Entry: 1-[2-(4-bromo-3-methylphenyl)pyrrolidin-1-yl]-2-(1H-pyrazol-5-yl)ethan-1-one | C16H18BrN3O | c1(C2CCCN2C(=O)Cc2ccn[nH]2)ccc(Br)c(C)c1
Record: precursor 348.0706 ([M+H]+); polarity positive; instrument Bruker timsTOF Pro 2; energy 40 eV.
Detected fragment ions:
Mass:
81.046,109.041,128.063,129.071,143.086,144.094,223.012,240.039
relative abundance:
42.0,24.7,13.6,42.1,46.3,100.0,12.5,3.8
label:
C4H5N2+,C5H5N2O+,C10H8+,C10H9+,C11H11+,C11H12+,C11H12Br+,C11H15BrN+
Collision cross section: 174.4
